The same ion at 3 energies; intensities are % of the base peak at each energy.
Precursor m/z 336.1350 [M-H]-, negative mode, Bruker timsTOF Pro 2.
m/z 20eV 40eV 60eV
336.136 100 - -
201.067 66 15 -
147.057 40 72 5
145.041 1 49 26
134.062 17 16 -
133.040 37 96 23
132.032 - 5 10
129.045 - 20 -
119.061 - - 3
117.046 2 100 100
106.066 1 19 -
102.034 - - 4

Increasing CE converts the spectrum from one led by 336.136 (C19H18N3O3-) to one led by 117.046 (C7H5N2-).
Major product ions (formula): 201.067 C11H9N2O2-; 147.057 C8H7N2O-; 145.041 C8H5N2O-; 134.062 C8H8NO-; 133.040 C7H5N2O-; 132.032 C7H4N2O-; 129.045 C8H5N2-; 117.046 C7H5N2-
Which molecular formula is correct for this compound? C19H19N3O3
Give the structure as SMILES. CC(Nc1ccc2c(c1)COC2)C(=O)N1CC(=O)Nc2ccccc21
